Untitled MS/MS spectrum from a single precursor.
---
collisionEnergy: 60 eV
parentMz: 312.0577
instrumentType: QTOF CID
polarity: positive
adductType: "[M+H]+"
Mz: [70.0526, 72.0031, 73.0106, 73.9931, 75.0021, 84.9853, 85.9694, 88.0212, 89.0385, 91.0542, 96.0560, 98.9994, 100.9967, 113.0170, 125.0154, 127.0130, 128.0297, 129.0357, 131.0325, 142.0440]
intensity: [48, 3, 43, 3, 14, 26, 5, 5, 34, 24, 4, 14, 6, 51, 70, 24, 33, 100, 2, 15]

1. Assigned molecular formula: C13H14ClN3O2S
2. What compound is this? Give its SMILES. CCc1nnc(NC(=O)COc2ccc(Cl)c(C)c2)s1
